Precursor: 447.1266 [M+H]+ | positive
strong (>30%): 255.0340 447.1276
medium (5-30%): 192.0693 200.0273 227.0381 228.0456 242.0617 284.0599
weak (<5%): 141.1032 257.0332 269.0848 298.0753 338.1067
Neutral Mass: 446.1179
Candidate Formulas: C21H17F3N4O4 (-1.9 ppm), C21H23ClN4O3S (+3.1 ppm), C11H18ClF3N10O4 (+9.0 ppm); 314 CHNOPSFCl formulas within 10 ppm
Formula: C21H23ClN4O3S
Precursor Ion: C21H24ClN4O3S+
Fragments: 338.1067 C19H17ClN3O+, 284.0599 C15H11ClN3O+
Smiles: CS(=O)(=O)NCC1CCCN(C(=O)c2ccc3ncn(-c4ccc(Cl)cc4)c3c2)C1
Instrument: Bruker timsTOF Pro 2
Collision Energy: stepped 20/40/60 eV
Ccs: 201.4
